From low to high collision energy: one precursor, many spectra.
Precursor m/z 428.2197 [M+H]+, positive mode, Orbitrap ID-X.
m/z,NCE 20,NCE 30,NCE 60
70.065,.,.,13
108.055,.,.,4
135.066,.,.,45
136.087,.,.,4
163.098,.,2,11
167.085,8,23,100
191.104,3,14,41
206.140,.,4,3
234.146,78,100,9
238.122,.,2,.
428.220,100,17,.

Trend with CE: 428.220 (C24H26N7O+) dominant early, 167.085 (C13H11+) dominant late.
Q: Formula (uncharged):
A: C24H25N7O
Q: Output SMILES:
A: CCn1nnc2c(N3CCN(C(=O)Cc4ccc(-c5ccccc5)cc4)CC3)ncnc21
